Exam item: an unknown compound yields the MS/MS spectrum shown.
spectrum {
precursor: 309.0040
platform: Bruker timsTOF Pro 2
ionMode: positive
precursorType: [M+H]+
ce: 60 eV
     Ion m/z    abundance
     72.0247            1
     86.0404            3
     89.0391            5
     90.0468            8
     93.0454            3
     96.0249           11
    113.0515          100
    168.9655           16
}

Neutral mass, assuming [M+H]+: 309.0040 - 1.0073 = 307.9967 Da.
Elemental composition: C13H10BrFN2O, +2.2 ppm, RDBE 9.
MS2 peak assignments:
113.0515 C5H6FN2+, loss of C8H5BrO
96.0249 C5H3FN+, loss of C8H8BrNO
90.0468 C7H6+, loss of C6H5BrFN2O
89.0391 C7H5+, loss of C6H6BrFN2O
These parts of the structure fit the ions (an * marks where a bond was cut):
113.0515 *Nc1ccncc1F
96.0249 *c1ccncc1F
90.0468 *Cc1cccc(*)c1
89.0391 *Cc1cccc(*)c1
With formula C13H10BrFN2O, the structure that explains the spectrum is O=C(Cc1cccc(Br)c1)Nc1ccncc1F.
